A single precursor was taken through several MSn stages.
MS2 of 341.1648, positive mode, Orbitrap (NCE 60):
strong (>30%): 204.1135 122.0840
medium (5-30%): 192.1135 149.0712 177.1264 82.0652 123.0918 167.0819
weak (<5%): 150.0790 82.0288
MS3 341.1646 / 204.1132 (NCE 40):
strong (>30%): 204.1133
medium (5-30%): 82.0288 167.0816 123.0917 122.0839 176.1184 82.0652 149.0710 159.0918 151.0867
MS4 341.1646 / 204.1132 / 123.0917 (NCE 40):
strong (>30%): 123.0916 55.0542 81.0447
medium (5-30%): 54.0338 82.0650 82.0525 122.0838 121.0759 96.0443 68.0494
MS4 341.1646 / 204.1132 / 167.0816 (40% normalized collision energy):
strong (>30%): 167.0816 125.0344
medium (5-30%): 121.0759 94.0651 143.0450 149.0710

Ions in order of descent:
C15H25N4O3S+, minus C4H11NO2S gives C11H14N3O+, minus C4H3NO gives C7H11N2+
ADDUCT	[M+H]+
FORMULA	C15H24N4O3S
SMILES	CON(C)C(=O)C(CCSC)NC(=O)c1cnc2n1CCCC2
